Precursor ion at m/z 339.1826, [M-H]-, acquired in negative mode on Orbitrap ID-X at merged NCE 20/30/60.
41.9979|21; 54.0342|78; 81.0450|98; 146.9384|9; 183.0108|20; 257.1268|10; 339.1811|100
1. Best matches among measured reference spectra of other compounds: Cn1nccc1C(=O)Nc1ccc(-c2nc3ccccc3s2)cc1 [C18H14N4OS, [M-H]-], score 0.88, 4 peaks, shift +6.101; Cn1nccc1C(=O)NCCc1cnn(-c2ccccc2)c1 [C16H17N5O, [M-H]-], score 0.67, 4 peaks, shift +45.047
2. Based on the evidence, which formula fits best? C19H24N4O2
3. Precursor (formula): C19H23N4O2-
4. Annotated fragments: 41.9979 CNO-
5. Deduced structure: CC(C)CC(=O)N1CCc2cc(CNC(=O)c3ccnn3C)ccc21
6. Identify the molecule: 1-METHYL-N-{[1-(3-METHYLBUTANOYL)-2,3-DIHYDRO-1H-INDOL-5-YL]METHYL}-1H-PYRAZOLE-5-CARBOXAMIDE
